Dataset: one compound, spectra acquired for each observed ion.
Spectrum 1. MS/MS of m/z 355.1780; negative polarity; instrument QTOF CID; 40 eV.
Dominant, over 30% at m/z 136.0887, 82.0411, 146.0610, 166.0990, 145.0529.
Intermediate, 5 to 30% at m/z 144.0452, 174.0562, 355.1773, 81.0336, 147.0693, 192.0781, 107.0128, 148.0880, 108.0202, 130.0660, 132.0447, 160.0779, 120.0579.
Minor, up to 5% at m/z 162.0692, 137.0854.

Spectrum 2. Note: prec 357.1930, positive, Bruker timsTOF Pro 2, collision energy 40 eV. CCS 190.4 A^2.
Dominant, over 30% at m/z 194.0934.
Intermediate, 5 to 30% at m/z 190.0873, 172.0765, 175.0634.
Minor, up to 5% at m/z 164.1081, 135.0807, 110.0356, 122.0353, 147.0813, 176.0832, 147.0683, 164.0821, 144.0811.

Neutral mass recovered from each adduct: 356.1853 from 355.1780 as [M-H]-, 356.1857 from 357.1930 as [M+H]+.
1. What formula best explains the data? C19H24N4O3
2. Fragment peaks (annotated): from the [M-H]- precursor, 166.0990 C8H12N3O-, 146.0610 C9H8NO-, 145.0529 C7H5N4-, 136.0887 C7H10N3-, 82.0411 C3H4N3-
3. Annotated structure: COc1ccc2c(c1)CN(C(=O)Nc1ccnn1CC1CCOC1)CC2
